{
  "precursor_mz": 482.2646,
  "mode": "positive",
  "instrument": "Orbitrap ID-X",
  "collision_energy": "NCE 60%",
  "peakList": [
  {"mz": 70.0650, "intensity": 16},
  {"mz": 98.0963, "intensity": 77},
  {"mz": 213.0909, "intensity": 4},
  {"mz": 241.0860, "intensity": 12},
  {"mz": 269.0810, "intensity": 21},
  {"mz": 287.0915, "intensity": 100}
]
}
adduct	[M+H]+
formula	C27H35N3O5
groups	amide; methoxy; tertiary amine; benzene ring; piperidine
smiles	c1(C(=O)NC2CCCN(C)C2)cc(-c2cc(OC)cc(OC)c2)cc2c1OCCN(C(=O)CC)C2
